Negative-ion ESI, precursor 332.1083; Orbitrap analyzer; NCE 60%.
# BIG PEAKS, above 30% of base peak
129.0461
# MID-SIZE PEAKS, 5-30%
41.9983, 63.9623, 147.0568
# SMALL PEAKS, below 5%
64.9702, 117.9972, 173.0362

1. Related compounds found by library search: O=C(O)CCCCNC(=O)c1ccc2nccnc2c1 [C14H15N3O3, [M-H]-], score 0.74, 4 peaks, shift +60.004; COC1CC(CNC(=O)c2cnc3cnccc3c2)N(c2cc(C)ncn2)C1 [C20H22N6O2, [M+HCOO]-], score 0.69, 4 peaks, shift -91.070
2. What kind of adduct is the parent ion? [M-H]-
3. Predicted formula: C16H19N3O3S
4. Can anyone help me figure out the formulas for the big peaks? 129.0461 C8H5N2-, 63.9623 O2S-, 41.9983 CNO-
5. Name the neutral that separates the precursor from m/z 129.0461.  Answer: C8H13NO3S
6. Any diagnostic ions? 41.9983 = cyanate
7. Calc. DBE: 9
8. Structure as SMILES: CC1(C)CC(NC(=O)c2ccnc3ccncc23)CCS1(=O)=O
